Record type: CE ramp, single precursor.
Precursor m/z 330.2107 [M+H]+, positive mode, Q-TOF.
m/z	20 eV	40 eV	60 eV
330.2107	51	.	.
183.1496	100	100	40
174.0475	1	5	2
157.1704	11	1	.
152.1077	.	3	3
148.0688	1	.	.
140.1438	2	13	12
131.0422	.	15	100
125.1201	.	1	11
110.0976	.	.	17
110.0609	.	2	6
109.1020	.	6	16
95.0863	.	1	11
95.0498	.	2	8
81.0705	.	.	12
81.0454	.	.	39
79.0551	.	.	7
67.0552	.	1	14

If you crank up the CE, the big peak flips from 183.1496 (C10H19N2O+) to 131.0422 (C5H5F2N2+).
fragments	183.1496 C10H19N2O+; 157.1704 C9H21N2+; 140.1438 C9H18N+; 131.0422 C5H5F2N2+; 125.1201 C8H15N+; 110.0976 C7H12N+; 109.1020 C8H13+; 95.0863 C7H11+
formula	C15H25F2N5O
smiles	CN1CCCC(C)(C)C1CNC(=O)NCc1nccn1C(F)F
